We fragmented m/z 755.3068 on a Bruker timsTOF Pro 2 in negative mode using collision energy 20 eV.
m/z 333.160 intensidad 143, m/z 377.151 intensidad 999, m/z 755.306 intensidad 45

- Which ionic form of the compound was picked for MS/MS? [2M-H]-
- Neutral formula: C22H22N2O4
- Precursor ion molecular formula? C44H43N4O8-
- Major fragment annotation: 377.151 C22H21N2O4-; 333.160 C21H21N2O2-
- Assigned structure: CCc1cccc2c(CC(=O)NC(C(=O)O)c3ccc4c(c3)CCO4)c[nH]c12
